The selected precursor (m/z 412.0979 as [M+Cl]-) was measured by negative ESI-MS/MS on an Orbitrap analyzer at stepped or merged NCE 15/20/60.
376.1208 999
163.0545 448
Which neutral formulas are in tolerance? C20H24FNOS2 (+0.4 ppm), C20H16FN5O2 (-0.8 ppm), C14H30Cl2NO4P (-1.2 ppm); 51 CHNOPSFCl formulas within 5 ppm
What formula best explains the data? C20H16FN5O2
Give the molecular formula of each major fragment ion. 376.1208 C20H15FN5O2-
What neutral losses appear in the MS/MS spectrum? ClH (hydrogen chloride) to 376.1208
Elucidated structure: COc1ccc(C(=O)Nc2ccc(F)c(-n3nnnc3C)c2)c2ccccc12
